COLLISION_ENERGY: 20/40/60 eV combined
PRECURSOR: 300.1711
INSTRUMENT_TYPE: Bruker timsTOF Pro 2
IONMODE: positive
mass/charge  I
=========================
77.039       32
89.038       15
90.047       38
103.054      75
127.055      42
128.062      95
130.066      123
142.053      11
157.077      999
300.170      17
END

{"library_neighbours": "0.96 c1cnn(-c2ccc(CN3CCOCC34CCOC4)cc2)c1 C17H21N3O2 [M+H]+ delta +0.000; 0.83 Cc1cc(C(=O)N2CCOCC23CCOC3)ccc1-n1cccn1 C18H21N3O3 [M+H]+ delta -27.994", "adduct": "[M+H]+", "neutral_mass": "299.1634", "formula": "C17H21N3O2", "precursor_ion": "C17H22N3O2+", "fragments": "157.077 C10H9N2+; 130.066 C9H8N+; 128.062 C10H8+", "smiles": "COC(=O)C1CCCCN1Cc1ccc(-n2cccn2)cc1"}
